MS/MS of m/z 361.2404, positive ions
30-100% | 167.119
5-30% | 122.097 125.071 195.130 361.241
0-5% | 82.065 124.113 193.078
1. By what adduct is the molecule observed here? [M+H]+
2. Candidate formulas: C17H30F2N4O2 (-1.6 ppm), C20H29FN4O (+1.6 ppm), C15H32N6O2S (+6.6 ppm), C20H34F2OS (+9.1 ppm); 24 CHNOPSFCl formulas within 10 ppm
3. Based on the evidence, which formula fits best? C20H29FN4O
4. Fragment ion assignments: 195.130 C11H16FN2+; 167.119 C9H15N2O+; 125.071 C6H9N2O+; 122.097 C8H12N+
5. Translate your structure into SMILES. O=C(NCC1CCN(C2CC2)C1)N1CCC(Nc2ccc(F)cc2)CC1
6. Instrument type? Bruker timsTOF Pro 2
7. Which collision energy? stepped 20/40/60 eV
8. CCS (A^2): 195.0
